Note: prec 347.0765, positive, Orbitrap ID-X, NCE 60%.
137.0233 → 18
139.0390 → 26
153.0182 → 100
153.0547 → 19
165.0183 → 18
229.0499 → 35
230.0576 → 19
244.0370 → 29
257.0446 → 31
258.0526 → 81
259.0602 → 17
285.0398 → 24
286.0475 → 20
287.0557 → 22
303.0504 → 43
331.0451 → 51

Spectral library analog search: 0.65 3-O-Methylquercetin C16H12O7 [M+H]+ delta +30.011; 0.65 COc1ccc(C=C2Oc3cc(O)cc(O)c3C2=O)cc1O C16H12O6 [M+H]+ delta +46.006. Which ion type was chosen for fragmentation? [M+H]+. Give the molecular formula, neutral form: C17H14O8. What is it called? Syringetin. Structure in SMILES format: Oc1cc(O)c2c(=O)c(O)c(-c3cc(OC)c(O)c(OC)c3)oc2c1.
